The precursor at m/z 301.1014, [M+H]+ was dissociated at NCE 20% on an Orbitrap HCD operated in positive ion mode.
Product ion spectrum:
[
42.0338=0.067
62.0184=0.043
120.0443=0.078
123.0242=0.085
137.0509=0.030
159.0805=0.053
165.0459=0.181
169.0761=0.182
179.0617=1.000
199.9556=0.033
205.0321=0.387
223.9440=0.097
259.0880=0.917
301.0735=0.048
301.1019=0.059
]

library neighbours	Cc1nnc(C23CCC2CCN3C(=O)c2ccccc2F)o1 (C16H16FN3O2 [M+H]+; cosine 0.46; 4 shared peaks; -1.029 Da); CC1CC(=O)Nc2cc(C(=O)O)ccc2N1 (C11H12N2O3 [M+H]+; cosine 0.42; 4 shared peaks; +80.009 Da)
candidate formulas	C12H19ClF2O4 (+0.4 ppm), C11H19F2O5P (+1.0 ppm), C16H16N2O2S (+2.9 ppm), C10H18F2N2O4S (-4.7 ppm); 23 CHNOPSFCl formulas within 5 ppm
formula	C16H16N2O2S
smiles	Cc1ccc2cc(S(=O)(=O)n3nc(C)cc3C)ccc2c1
